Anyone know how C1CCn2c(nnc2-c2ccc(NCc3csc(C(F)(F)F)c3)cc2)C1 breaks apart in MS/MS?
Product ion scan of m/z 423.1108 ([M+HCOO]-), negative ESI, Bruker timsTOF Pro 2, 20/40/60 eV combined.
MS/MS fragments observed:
377.106:895 183.018:39 150.983:999 130.977:25 89.025:59
CCS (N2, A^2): 269.6
